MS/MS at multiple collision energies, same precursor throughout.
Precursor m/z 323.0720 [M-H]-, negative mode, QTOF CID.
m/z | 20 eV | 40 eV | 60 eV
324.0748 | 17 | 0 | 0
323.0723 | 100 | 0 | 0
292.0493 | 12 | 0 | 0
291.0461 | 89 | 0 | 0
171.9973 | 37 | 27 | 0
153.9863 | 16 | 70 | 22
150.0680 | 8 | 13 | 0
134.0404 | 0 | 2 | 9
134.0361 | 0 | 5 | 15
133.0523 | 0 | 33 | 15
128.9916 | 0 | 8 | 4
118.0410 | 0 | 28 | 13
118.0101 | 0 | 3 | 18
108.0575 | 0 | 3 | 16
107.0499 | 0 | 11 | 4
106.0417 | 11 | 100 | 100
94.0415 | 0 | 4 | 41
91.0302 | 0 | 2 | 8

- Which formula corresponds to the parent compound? C14H14ClFN4O2
- Elucidated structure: COC1CC(c2ncn[nH]2)N(C(=O)c2ccc(F)c(Cl)c2)C1
